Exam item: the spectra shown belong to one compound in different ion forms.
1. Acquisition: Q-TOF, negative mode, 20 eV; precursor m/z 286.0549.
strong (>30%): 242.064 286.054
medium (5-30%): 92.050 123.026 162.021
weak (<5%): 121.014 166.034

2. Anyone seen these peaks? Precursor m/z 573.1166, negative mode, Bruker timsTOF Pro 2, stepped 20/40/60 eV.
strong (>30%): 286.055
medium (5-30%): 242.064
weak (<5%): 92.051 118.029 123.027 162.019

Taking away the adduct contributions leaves 287.0622 from 286.0549 as [M-H]-; 287.0619 from 573.1166 as [2M-H]-.
- Molecular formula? C15H13NO3S
- For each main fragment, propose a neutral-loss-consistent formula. from the [2M-H]- precursor, 286.055 C15H12NO3S-, 242.064 C14H12NOS-, 162.019 C8H4NO3-, 123.027 C7H7S-
- Proper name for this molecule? 3-{4H,5H,6H-cyclopenta[b]thiophene-2-amido}benzoic acid
- Proposed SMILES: O=C(O)c1cccc(NC(=O)c2cc3c(s2)CCC3)c1
